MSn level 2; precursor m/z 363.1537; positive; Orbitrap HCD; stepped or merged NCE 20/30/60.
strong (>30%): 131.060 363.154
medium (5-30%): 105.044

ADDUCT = [M+H]+
NEUTRAL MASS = 362.1467
FORMULA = C17H17F3N6
SMILES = FC(F)(F)c1cc(N2CCN(Cc3cn4ccccc4n3)CC2)ncn1
